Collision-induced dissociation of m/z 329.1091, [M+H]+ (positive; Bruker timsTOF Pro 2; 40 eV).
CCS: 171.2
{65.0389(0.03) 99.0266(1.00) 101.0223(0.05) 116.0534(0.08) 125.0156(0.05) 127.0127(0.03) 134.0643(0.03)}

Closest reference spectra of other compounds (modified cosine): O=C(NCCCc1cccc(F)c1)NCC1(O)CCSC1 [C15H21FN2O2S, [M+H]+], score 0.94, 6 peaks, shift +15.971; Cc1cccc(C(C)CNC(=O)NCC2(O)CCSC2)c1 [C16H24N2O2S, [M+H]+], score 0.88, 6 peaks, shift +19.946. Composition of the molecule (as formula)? C15H21ClN2O2S. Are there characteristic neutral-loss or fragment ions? 125.0156 = chlorobenzyl. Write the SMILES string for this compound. O=C(NCCCc1ccc(Cl)cc1)NCC1(O)CCSC1. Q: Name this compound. 1-[3-(4-chlorophenyl)propyl]-3-[(3-hydroxythiolan-3-yl)methyl]urea.
